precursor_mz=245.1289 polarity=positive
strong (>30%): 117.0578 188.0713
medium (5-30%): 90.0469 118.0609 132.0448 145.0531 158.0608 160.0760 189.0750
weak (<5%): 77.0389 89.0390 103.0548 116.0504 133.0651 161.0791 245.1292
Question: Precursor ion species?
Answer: [M+H]+
Question: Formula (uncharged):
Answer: C14H16N2O2
Question: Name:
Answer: 3-[(cyclopropylamino)methyl]-6-methoxyquinolin-2-ol
Question: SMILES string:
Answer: COc1ccc2nc(O)c(CNC3CC3)cc2c1
Question: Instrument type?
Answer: Bruker timsTOF Pro 2
Question: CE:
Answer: stepped 20/40/60 eV
Question: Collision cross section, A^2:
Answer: 155.1
